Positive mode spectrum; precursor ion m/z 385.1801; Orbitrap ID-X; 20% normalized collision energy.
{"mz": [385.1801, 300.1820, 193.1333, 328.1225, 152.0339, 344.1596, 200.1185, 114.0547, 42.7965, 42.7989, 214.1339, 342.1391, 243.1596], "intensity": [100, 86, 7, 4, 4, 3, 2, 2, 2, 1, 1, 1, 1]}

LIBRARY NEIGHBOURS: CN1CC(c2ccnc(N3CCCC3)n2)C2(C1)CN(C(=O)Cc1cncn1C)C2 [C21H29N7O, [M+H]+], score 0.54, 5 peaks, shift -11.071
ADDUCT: [M+H]+
FORMULA: C19H24N6OS
GROUPS: amide, tertiary amine, pyrrolidine, thiazole, pyrimidine
SMILES: CN1CC(c2ccnc(N3CCCC3)n2)C2(C1)CN(C(=O)c1nccs1)C2
